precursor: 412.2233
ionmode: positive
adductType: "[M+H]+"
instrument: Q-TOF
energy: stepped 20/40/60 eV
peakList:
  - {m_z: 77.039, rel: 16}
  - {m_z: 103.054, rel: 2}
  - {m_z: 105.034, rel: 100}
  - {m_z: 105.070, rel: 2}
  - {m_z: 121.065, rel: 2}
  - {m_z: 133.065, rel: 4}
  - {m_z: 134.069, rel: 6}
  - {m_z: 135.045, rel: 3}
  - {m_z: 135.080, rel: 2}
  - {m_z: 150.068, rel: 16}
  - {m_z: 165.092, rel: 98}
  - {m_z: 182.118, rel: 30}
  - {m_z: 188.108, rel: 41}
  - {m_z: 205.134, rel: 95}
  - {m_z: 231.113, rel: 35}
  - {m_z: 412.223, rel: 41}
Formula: C23H29N3O4. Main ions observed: 231.113 C13H15N2O2+; 205.134 C12H17N2O+; 188.108 C12H14NO+; 165.092 C10H13O2+; 105.034 C7H5O+. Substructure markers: 105.034 = benzoyl, 77.039 = phenyl. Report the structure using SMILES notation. COc1ccc(CCNC(=O)NC2CCN(C(=O)c3ccccc3)CC2)cc1OC.
